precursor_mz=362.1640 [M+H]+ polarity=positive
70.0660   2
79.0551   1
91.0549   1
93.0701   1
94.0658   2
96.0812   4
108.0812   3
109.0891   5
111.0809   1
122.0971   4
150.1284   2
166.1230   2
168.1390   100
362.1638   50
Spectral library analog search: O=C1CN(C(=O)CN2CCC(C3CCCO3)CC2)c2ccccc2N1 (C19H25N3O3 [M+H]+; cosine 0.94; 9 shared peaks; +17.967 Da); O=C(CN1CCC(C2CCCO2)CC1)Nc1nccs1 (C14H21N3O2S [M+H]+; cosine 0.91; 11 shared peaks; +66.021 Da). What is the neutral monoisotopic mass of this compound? 361.1557. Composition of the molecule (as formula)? C19H24ClN3O2. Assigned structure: C1(C2CCN(CCC(=O)Nc3ccc(C#N)c(Cl)c3)CC2)CCCO1. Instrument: Bruker timsTOF Pro 2. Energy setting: 20/40/60 eV combined. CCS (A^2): 195.2.
